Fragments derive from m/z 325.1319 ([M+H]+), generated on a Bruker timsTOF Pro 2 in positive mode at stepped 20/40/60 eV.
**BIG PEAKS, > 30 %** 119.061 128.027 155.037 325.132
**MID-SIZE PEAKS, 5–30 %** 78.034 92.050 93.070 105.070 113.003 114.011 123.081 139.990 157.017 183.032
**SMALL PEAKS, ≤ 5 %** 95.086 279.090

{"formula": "C16H21ClN2O3", "smiles": "CCOC1CC(NC(=O)c2ccncc2Cl)C12CCOCC2"}
